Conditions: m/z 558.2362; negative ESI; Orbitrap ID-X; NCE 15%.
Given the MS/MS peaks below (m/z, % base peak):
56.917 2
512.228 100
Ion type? [M+HCOO]-
Which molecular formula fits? C29H31N5O4
Main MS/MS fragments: 512.228 C29H30N5O4-
Molecule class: Anilides
Identify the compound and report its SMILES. COc1cc2c(Nc3ccc(NC(=O)c4ccccc4)cc3)ncnc2cc1OCCCN1CCOCC1
